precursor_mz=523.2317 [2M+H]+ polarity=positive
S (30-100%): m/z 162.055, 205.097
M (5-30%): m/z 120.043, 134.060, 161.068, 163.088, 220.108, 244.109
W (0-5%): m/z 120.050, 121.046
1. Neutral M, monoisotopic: 261.1113
2. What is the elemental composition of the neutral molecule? C13H15N3O3
3. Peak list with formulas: 220.108 C11H14N3O2+; 205.097 C11H13N2O2+; 162.055 C9H8NO2+
4. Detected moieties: amide, lactam, benzene ring, piperazine
5. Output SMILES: CC(=O)Nc1cccc(C(=O)N2CCNC(=O)C2)c1
6. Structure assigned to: N-[3-(3-oxopiperazine-1-carbonyl)phenyl]acetamide
7. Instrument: Bruker timsTOF Pro 2
8. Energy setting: 60 eV
9. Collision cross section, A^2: 211.8
